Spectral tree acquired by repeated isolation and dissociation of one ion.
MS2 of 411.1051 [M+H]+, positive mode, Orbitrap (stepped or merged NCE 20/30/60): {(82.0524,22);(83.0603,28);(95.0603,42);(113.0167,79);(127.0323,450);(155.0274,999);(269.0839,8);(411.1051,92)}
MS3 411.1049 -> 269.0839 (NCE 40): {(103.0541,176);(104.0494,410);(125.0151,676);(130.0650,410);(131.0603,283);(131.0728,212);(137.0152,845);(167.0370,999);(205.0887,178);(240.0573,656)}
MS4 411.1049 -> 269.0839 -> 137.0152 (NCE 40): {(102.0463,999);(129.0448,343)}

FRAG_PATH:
C21H20ClN4OS+ -(C5H6N2OS)-> C16H14ClN2+ -(C8H8N2)-> C8H6Cl+
Write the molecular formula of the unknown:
C21H19ClN4OS
Which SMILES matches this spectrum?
Cn1ccnc1SCC(=O)N1N=C(c2ccccc2)CC1c1ccc(Cl)cc1
